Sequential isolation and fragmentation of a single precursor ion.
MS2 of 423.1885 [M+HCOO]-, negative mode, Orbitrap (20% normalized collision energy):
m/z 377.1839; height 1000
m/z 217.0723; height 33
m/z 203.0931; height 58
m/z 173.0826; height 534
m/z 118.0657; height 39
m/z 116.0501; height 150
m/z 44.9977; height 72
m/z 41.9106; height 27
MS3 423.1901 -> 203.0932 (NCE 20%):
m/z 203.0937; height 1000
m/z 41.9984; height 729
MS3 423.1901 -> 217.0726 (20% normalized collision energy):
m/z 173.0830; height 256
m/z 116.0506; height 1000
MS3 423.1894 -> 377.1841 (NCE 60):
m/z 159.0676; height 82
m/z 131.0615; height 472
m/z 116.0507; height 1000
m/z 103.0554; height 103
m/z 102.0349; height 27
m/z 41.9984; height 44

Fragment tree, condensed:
C20H23N8O3- -(C10H12N4O2)-> C10H11N4O-
C20H23N8O3- -(CH2O2)-> C19H21N8O-
Q: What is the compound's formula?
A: C19H22N8O
Q: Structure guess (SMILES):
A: Cc1ccc(-c2nnn(CC(=O)NC3CCCN(c4cccnn4)C3)n2)cc1
